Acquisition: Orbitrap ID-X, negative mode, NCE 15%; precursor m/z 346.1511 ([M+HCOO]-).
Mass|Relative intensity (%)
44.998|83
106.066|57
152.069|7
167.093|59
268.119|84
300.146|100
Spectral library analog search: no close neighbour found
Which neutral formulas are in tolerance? C15H27NOS2 (-1.7 ppm), C12H25F2NO3S (+1.9 ppm), C15H19N5O2 (-3.2 ppm); 13 CHNOPSFCl formulas within 5 ppm
What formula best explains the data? C15H19N5O2
PRECURSOR_FORMULA: C16H20N5O4-
Which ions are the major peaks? 300.146 C15H18N5O2-, 268.119 C14H14N5O-, 167.093 C7H11N4O-, 152.069 C6H8N4O-, 106.066 C7H8N-
SMILES: COc1ncc(NC(=O)Nc2cccc(C)c2)c(N(C)C)n1
